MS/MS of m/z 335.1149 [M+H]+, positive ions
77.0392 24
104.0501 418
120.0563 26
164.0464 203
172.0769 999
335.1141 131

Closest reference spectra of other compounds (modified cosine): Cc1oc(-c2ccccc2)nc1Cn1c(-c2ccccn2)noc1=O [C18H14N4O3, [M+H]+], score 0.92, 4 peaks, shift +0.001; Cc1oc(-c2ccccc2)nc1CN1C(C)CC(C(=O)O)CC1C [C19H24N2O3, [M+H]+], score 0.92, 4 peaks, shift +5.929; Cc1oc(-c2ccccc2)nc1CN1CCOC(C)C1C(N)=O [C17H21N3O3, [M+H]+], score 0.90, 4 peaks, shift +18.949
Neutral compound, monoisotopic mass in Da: 334.1066
Formulas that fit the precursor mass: C12H19ClF4N2O2 (+1.5 ppm), C18H14N4O3 (+3.1 ppm), C12H22ClF3N2OS (-5.2 ppm); 79 CHNOPSFCl formulas within 10 ppm
State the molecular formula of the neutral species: C18H14N4O3
What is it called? 4-[(5-methyl-2-phenyl-1,3-oxazol-4-yl)methyl]-3-(pyridin-3-yl)-4,5-dihydro-1,2,4-oxadiazol-5-one
Structure, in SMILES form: Cc1oc(-c2ccccc2)nc1Cn1c(-c2cccnc2)noc1=O
Instrument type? Bruker timsTOF Pro 2
Which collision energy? 20/40/60 eV combined
Collision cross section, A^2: 177.3
